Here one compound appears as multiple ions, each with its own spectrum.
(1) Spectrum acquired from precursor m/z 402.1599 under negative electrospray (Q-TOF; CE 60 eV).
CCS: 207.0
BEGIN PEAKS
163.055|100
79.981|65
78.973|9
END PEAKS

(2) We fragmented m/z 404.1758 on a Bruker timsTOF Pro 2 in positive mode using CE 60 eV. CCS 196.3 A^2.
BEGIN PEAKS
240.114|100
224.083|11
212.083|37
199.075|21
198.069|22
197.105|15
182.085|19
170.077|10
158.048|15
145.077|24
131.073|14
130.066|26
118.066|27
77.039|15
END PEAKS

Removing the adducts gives 403.1672 from 402.1599 as [M-H]-; 403.1685 from 404.1758 as [M+H]+.
Question: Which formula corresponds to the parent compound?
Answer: C19H25N5O3S
Question: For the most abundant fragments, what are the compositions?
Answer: from the [M-H]- precursor, 163.055 C5H11N2O2S-; 79.981 H2NO2S-; 78.973 HNO2S-
Question: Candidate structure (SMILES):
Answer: Cc1c(C2CC2)nn(-c2ccccc2)c1NC(=O)N1CCC(S(N)(=O)=O)CC1
